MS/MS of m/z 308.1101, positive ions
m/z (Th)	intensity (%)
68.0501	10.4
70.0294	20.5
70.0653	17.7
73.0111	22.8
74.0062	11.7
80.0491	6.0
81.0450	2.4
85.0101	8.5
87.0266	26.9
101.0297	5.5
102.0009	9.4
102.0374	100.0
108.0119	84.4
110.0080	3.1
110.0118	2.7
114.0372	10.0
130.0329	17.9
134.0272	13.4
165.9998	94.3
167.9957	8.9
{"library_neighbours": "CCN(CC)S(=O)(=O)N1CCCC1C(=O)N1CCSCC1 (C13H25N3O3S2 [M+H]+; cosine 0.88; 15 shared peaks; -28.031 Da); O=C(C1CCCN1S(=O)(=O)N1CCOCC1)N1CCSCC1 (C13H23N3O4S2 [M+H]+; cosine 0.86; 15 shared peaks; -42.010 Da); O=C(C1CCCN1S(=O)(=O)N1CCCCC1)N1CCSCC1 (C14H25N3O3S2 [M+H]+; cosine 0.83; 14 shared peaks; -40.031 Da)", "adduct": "[M+H]+", "formula": "C11H21N3O3S2", "precursor_ion": "C11H22N3O3S2+", "fragments": "134.0272 C4H8NO2S+, 130.0329 C5H8NOS+, 108.0119 C2H6NO2S+, 102.0374 C4H8NS+, 87.0266 C4H7S+, 73.0111 C3H5S+, 70.0653 C4H8N+, 70.0294 C3H4NO+", "rdbe": "3", "groups": "amide; sulfonamide; thioether; pyrrolidine", "smiles": "CN(C)S(=O)(=O)N1CCCC1C(=O)N1CCSCC1", "instrument": "Bruker timsTOF Pro 2", "collision_energy": "60 eV", "ccs": "163.2"}
